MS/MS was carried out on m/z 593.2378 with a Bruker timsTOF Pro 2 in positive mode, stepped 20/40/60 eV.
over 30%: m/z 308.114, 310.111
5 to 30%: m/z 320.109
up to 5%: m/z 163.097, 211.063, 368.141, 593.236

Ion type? [2M+Na]+
Monoisotopic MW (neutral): 285.1244
Molecular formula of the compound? C13H20ClN3O2
Can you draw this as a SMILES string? CCCOC1CCCN(c2cn[nH]c(=O)c2Cl)CC1
Name: 4-chloro-5-(4-propoxyazepan-1-yl)-2,3-dihydropyridazin-3-one
